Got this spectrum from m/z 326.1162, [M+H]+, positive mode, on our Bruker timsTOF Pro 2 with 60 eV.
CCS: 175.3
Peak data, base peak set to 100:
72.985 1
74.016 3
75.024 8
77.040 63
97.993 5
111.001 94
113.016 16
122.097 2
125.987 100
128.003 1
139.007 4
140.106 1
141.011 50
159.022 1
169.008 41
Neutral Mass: 325.1081
Precursor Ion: C16H21ClNO4+
Fragments: 125.987 C6H3ClO+; 111.001 C6H4Cl+; 77.040 C6H5+
Diagnostic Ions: 77.040 = phenyl
Formula: C16H20ClNO4
Rdbe: 7
Groups: carboxylic acid; amide; methoxy; benzene ring; piperidine; aryl chloride
Smiles: COc1cc(C(=O)N2CCCCC2CCC(=O)O)ccc1Cl
